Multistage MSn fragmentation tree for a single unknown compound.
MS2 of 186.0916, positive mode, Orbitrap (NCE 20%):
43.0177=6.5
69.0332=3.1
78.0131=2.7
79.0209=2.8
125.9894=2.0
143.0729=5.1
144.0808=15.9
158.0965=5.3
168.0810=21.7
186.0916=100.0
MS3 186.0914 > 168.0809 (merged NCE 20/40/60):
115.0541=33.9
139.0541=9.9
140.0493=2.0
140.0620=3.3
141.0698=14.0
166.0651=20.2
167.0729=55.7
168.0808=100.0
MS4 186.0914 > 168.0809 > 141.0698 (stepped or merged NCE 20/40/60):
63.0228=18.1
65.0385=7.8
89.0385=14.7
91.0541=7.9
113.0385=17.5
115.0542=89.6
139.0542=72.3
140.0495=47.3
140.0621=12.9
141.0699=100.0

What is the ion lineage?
C12H12NO+ -(H2O)-> C12H10N+ -(CHN)-> C11H9+
Adduct	[M+H]+
Formula	C12H11NO
Smiles	CC(=O)C=Cc1c[nH]c2ccccc12
